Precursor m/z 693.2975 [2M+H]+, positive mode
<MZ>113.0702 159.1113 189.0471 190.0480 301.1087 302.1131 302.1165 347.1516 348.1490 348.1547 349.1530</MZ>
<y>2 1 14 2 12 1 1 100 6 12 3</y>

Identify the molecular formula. C17H19FN4O3
Functional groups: amide; carbamate; benzene ring; piperazine; pyrazole; aryl fluoride
Assigned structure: N1(C(=O)c2cc(-c3ccc(F)cc3)[nH]n2)CCN(C(=O)OCC)CC1
Instrument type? Bruker timsTOF Pro 2
Energy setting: 40 eV
Collision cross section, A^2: 273.0
